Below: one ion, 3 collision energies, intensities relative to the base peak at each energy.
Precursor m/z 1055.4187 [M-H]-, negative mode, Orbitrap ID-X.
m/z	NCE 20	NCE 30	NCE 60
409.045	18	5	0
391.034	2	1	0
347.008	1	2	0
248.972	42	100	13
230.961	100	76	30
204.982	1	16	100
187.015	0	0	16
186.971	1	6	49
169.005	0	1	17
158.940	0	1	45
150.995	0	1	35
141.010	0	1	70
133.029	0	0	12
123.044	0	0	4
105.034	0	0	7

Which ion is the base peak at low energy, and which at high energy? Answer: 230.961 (C9H5Cl2O3-) and 204.982 (C8H7Cl2O2-), respectively.
Which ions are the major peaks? 409.045 C16H19Cl2O8-; 248.972 C9H7Cl2O4-; 230.961 C9H5Cl2O3-; 204.982 C8H7Cl2O2-; 186.971 C8H5Cl2O-; 169.005 C8H6ClO2-
Molecular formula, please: C52H74Cl2O18
Classification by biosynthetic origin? Polyketides > Macrolides > Ansa macrolides
Inferred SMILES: O(CC1=CC=CCC(O)C(C)=CC(CC)C(OC2OC(C)(C)C(OC(=O)C(C)C)C(O)C2O)C(C)=CC(C)=CCC(C(C)O)OC1=O)C1OC(C)C(OC(=O)c2c(O)c(Cl)c(O)c(Cl)c2CC)C(O)C1OC
What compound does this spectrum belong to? Fidaxomicin
Most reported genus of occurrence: Dactylosporangium
